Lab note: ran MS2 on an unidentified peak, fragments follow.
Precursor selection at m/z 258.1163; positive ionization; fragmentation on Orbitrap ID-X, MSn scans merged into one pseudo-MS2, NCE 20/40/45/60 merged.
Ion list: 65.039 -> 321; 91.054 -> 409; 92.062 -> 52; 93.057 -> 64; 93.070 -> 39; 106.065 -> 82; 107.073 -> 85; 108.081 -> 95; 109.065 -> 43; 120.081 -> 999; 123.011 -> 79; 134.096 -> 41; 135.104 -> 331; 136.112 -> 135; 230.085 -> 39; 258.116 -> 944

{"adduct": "[M+H]+", "neutral_mass": "257.1086", "precursor_ion": "C12H20NO3S+", "fragments": "135.104 C9H13N+; 120.081 C8H10N+; 91.054 C7H7+", "formula": "C12H19NO3S", "rdbe": "4", "class": "Toluenes", "groups": "aniline nitrogen, sulfonic acid, benzene ring", "smiles": "CCN(CCCS(=O)(=O)O)c1cccc(C)c1"}
